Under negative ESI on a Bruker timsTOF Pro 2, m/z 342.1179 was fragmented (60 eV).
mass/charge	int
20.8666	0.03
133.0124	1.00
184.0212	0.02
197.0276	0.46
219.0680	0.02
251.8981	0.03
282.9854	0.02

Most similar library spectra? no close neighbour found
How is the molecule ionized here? [M-H]-
Which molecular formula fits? C19H21NO3S
What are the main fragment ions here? 133.0124 C8H5S-
Inferred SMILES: C1CC2(C(=O)NC(C)c3cc4ccccc4s3)CCC1(C(=O)O)C2
